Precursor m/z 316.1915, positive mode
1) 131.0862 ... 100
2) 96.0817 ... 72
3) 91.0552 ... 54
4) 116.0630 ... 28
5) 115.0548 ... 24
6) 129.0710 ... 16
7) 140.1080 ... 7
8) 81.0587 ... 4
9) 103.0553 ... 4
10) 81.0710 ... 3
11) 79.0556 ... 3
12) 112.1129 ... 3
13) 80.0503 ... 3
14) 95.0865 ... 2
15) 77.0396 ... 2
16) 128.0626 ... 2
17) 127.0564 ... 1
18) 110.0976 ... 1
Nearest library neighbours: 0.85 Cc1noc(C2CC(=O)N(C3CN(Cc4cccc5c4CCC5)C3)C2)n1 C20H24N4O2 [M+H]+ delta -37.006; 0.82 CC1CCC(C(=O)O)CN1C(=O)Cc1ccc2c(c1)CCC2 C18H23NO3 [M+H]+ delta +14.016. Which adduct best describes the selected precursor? [M+H]+. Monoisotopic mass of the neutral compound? 315.1834. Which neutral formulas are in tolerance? C19H25NO3 (+2.5 ppm), C17H27F2NS (+3.2 ppm), C9H23F2N7O3 (+3.7 ppm); 17 CHNOPSFCl formulas within 10 ppm. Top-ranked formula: C19H25NO3. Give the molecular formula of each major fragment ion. 131.0862 C10H11+; 96.0817 C6H10N+; 91.0552 C7H7+. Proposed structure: O=C(O)CCC1CCCN(C(=O)Cc2ccc3c(c2)CCC3)C1. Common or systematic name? 3-{1-[2-(2,3-dihydro-1H-inden-5-yl)acetyl]piperidin-3-yl}propanoic acid. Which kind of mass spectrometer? Bruker timsTOF Pro 2. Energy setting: 60 eV. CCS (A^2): 180.6.
